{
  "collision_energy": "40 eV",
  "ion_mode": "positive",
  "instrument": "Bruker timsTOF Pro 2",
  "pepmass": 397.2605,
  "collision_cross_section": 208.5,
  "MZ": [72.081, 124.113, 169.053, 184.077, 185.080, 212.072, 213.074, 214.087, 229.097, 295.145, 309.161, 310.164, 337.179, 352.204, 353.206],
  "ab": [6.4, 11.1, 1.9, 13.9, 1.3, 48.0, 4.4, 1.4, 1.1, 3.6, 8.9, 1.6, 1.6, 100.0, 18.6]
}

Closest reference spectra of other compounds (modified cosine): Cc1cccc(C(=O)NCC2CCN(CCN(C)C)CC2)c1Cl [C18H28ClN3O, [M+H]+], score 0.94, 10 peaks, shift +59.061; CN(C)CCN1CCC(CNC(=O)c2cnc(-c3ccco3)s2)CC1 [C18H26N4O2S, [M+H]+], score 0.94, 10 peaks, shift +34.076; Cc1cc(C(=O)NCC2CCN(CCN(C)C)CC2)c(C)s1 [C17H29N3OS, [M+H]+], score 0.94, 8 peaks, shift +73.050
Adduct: [M+H]+
State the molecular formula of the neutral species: C23H32N4O2
Which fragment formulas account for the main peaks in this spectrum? 352.204 C21H26N3O2+; 309.161 C19H21N2O2+; 295.145 C18H19N2O2+; 212.072 C13H10NO2+; 184.077 C12H10NO+; 124.113 C8H14N+; 72.081 C4H10N+
Enter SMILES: COc1ccc(-c2cncc(C(=O)NCC3CCN(CCN(C)C)CC3)c2)cc1
Best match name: N-({1-[2-(dimethylamino)ethyl]piperidin-4-yl}methyl)-5-(4-methoxyphenyl)pyridine-3-carboxamide
